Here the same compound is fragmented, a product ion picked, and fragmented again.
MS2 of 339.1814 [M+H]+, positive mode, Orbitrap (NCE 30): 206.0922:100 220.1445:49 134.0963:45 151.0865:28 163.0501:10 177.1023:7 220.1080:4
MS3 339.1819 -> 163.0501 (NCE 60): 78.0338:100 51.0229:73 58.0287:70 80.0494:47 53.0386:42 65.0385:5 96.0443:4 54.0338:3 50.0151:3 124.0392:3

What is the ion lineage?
C19H23N4O2+ -(C11H16N2)-> C8H7N2O2+
Q: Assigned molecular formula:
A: C19H22N4O2
Q: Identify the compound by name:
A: N-methyl-5-(4-methyl-2-phenylpiperazine-1-carbonyl)pyridine-2-carboxamide
Q: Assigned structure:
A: CNC(=O)c1ccc(C(=O)N2CCN(C)CC2c2ccccc2)cn1
